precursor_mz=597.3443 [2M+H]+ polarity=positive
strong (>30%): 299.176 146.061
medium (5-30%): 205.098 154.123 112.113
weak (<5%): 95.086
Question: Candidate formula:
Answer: C18H22N2O2
Question: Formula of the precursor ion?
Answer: C36H45N4O4+
Question: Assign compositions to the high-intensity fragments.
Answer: 299.176 C18H23N2O2+, 205.098 C11H13N2O2+, 154.123 C9H16NO+, 146.061 C9H8NO+, 112.113 C7H14N+
Question: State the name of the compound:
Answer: 2-(2-oxo-1,2,3,4-tetrahydroquinolin-4-yl)-N-{spiro[3.3]heptan-2-yl}acetamide
Question: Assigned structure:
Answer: O=C1CC(CC(=O)NC2CC3(CCC3)C2)c2ccccc2N1
Question: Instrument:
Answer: Bruker timsTOF Pro 2
Question: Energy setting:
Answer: 40 eV
Question: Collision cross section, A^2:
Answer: 240.4
